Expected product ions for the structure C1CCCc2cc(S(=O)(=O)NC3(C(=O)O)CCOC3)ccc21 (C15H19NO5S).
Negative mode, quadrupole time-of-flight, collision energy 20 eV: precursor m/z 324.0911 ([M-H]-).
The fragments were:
strong (above 30% of base peak): [195.049 [C10H11O2S-]	250.091 [C13H16NO2S-]	324.092 [C15H18NO5S-]]
medium (5-30%): [210.060 [C10H12NO2S-]]
weak (below 5%): [188.108]
CCS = 175.7
